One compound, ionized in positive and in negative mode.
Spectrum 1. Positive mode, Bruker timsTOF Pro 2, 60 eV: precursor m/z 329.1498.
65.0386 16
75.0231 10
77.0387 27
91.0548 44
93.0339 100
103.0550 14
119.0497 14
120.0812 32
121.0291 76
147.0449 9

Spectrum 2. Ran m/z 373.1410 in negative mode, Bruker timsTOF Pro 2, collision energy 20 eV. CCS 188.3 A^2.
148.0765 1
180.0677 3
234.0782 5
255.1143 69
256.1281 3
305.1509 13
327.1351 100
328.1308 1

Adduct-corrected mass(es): 328.1425 from 329.1498 as [M+H]+, 328.1428 from 373.1410 as [M+HCOO]-.
formula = C18H20N2O4
fragments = from the [M+H]+ precursor, 121.0291 C7H5O2+, 120.0812 C8H10N+, 93.0339 C6H5O+, 91.0548 C7H7+, 77.0387 C6H5+
name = N-(2-hydroxyethyl)-3-[1-(phenylcarbamoyl)ethoxy]benzamide
smiles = CC(Oc1cccc(C(=O)NCCO)c1)C(=O)Nc1ccccc1
